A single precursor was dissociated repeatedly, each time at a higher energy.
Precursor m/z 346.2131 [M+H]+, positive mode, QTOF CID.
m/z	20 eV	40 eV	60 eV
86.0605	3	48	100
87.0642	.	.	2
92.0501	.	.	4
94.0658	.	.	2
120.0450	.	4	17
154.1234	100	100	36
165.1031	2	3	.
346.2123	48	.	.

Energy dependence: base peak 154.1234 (C9H16NO+) at low CE -> 86.0605 (C4H8NO+) at high CE.
fragments: 154.1234 C9H16NO+; 120.0450 C7H6NO+; 86.0605 C4H8NO+
formula: C19H27N3O3
smiles: CCNC(=O)c1ccc(NC(=O)C2COCCN2CC2CCC2)cc1
name: 4-(cyclobutylmethyl)-N-[4-(ethylcarbamoyl)phenyl]morpholine-3-carboxamide
